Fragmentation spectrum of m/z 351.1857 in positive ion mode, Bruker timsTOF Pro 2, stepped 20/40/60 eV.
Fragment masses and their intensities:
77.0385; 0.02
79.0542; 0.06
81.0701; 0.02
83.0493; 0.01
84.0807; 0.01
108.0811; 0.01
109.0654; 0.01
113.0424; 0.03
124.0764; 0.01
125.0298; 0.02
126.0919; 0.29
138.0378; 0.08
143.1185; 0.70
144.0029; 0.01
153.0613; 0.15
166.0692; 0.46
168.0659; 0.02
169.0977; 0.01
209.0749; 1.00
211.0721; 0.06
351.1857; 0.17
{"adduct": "[M+H]+", "formula": "C17H26N4O2S", "smiles": "NC(=O)CC1CCCN(C(=O)NCCc2nc3c(s2)CCCC3)C1", "name": "3-(carbamoylmethyl)-N-[2-(4,5,6,7-tetrahydro-1,3-benzothiazol-2-yl)ethyl]piperidine-1-carboxamide"}
